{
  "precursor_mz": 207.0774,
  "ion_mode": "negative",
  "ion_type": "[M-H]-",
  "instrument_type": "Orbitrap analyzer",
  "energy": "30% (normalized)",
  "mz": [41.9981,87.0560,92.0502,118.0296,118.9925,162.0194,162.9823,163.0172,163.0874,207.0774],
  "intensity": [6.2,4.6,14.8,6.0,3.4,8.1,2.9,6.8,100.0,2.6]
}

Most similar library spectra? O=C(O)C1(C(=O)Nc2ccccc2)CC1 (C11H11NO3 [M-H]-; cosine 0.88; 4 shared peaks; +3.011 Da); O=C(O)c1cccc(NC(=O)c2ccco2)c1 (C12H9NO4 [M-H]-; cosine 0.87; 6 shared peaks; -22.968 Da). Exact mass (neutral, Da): 208.0848. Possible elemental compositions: C8H14F2N2S (+0.5 ppm), C10H12N2O3 (-0.6 ppm), C5H13ClN6O (+3.6 ppm). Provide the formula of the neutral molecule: C10H12N2O3. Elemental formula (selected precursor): C10H11N2O3-. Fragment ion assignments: 163.0874 C9H11N2O-, 162.0194 C8H4NO3-, 118.0296 C7H4NO-, 92.0502 C6H6N-, 41.9981 CNO-. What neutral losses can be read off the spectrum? CO2 (carbon dioxide) to 163.0874, C2H7N (dimethylamine or ethylamine) to 162.0194. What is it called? 3-[(dimethylcarbamoyl)amino]benzoic acid. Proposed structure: CN(C)C(=O)Nc1cccc(C(=O)O)c1.
